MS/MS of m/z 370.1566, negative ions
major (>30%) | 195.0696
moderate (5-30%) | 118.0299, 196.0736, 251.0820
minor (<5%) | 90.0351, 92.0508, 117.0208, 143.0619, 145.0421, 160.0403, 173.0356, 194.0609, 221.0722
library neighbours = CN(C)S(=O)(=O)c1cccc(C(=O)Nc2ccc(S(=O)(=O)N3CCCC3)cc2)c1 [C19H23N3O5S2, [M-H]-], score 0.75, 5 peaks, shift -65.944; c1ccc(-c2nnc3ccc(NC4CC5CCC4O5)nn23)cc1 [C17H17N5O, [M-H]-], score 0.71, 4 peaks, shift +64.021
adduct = [M-H]-
candidate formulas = C23H21N3O2 (+1.3 ppm), C13H30N3O5PS (-1.4 ppm), C18H22ClN7 (+3.7 ppm), C19H17N9 (+8.6 ppm); 71 CHNOPSFCl formulas within 10 ppm
formula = C23H21N3O2
fragments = 251.0820 C15H11N2O2-, 221.0722 C14H9N2O-, 195.0696 C13H9NO-, 118.0299 C7H4NO-, 90.0351 C6H4N-
rdbe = 15
smiles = O=C(Nc1ccc(C(=O)N2CCCC2c2cccnc2)cc1)c1ccccc1
name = N-{4-[2-(pyridin-3-yl)pyrrolidine-1-carbonyl]phenyl}benzamide
instrument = Bruker timsTOF Pro 2
collision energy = 60 eV
ccs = 201.2
